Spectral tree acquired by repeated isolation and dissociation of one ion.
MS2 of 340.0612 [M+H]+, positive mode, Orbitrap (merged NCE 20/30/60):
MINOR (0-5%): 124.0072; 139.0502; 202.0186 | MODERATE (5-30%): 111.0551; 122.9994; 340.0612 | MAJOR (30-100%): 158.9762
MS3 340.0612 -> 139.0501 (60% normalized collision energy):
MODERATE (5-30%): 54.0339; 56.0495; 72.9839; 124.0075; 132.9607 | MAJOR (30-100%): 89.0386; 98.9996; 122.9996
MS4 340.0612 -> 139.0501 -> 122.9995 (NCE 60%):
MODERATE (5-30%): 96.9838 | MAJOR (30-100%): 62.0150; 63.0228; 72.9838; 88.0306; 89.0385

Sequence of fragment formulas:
C15H16Cl2N3O2+ -(C9H9Cl2N)-> C6H7N2O2+
What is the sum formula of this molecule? C15H15Cl2N3O2
Structure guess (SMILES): CCN(Cc1ccc(Cl)c(Cl)c1)C(=O)c1ccnc(OC)n1
Known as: N-[(3,4-dichlorophenyl)methyl]-N-ethyl-2-methoxypyrimidine-4-carboxamide
